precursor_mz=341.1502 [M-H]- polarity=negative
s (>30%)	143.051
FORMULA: C19H22N2O4
FRAGMENTS: 143.051 C10H7O-
SMILES: c12ccccc1cc(OCC(=O)N1CCCC(O)(CC(N)=O)C1)cc2
INSTRUMENT: Bruker timsTOF Pro 2
COLLISION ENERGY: 40 eV
CCS: 183.4
